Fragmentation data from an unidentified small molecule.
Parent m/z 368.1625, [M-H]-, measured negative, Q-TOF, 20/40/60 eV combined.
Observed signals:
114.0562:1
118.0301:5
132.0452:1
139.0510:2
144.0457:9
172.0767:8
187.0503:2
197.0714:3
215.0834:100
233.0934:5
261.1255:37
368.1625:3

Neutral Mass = 369.1689
Precursor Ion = C20H22N3O4-
Fragments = 261.1255 C14H17N2O3-; 215.0834 C12H11N2O2-; 144.0457 C9H6NO-
Formula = C20H23N3O4
Rdbe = 11
Groups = amide; phenol; benzene ring; pyridine; pyrrolidine
Name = 1-(2-ethoxybenzoyl)-N-[(6-hydroxypyridin-3-yl)methyl]pyrrolidine-2-carboxamide
Smiles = CCOc1ccccc1C(=O)N1CCCC1C(=O)NCc1ccc(O)nc1
